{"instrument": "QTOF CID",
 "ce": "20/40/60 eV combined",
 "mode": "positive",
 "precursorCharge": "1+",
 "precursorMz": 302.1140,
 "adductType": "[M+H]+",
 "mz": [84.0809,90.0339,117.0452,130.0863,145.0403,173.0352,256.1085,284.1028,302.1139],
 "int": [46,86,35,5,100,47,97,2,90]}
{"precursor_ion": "C15H16N3O4+", "diagnostic_ions": "84.0809 = tetrahydropyridinium (piperidine type)", "formula": "C15H15N3O4", "groups": "carboxylic acid, amide, benzene ring, piperidine", "smiles": "O=C(O)C1CCCCN1C(=O)c1n[nH]c(=O)c2ccccc12"}
